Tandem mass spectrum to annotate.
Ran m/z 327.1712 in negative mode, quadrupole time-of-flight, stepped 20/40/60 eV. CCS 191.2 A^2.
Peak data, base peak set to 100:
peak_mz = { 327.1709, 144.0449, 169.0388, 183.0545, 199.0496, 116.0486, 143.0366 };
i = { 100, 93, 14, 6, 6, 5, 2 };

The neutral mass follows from [M-H]- as 327.1712 + 1.0073 = 328.1785 Da.
36 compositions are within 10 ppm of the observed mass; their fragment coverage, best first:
C19H24N2O3 -0.7 ppm, 100%
C15H20N8O +7.5 ppm, 100%
C13H25N6O2P +2.5 ppm, 90%
Peak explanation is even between C19H24N2O3 and C15H20N8O. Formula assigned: C19H24N2O3 (-0.7 ppm, RDBE 9).
Interpretation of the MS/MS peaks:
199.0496 C11H7N2O2-, loss of C8H16O
183.0545 C11H7N2O-, loss of C8H16O2
169.0388 C10H5N2O-, loss of C9H18O2
144.0449 C9H6NO-, loss of C10H17NO2
116.0486 C8H6N-, loss of C11H17NO3
Fragment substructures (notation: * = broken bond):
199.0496 *CNC(=O)c1c[nH]c(=O)c2ccccc12
144.0449 *c1c[nH]c(=O)c2ccccc12
Everything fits N-[(1-hydroxy-3,3-dimethylcyclohexyl)methyl]-1-oxo-1,2-dihydroisoquinoline-4-carboxamide, C19H24N2O3, SMILES CC1(C)CCCC(O)(CNC(=O)c2c[nH]c(=O)c3ccccc23)C1.
